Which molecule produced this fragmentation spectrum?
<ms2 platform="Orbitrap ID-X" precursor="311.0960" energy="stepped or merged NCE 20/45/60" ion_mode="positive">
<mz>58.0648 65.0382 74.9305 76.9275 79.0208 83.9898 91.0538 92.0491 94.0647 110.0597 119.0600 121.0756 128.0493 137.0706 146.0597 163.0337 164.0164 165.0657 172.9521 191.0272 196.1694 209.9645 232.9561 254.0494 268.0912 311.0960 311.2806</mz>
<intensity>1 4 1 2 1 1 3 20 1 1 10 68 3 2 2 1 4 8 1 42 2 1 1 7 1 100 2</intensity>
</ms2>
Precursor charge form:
[M+H]+
Candidate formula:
C16H14N4OS
Proposed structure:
Cc1cccc2sc(NC(=O)c3cc4c(nn3)CCC4)nc12
